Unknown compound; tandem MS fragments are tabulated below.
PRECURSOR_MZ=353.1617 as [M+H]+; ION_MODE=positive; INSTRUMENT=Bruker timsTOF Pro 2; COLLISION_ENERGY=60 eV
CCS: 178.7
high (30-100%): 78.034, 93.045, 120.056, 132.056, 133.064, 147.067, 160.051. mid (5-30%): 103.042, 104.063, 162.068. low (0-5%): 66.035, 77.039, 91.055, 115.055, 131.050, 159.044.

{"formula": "C19H20N4O3", "smiles": "c1cc(OCC(=O)NCc2nnc3ccccn23)c(OC)cc1C=CC"}
